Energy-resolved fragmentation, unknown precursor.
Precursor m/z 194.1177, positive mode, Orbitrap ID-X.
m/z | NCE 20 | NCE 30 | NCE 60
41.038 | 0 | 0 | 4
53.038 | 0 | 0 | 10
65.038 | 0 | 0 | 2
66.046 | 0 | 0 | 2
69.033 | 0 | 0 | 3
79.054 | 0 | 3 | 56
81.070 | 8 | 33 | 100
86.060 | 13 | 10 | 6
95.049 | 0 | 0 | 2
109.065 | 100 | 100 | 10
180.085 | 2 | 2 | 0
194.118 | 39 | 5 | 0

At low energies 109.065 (C7H9O+) dominates the spectrum; 81.070 (C6H9+) does so at high energies.
Which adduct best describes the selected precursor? [M+H-H2O]+. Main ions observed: 109.065 C7H9O+; 86.060 C4H8NO+; 81.070 C6H9+; 79.054 C6H7+. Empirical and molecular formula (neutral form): C11H17NO3. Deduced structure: C(=O)(O)C1CCCCC1N1CCCC1=O.
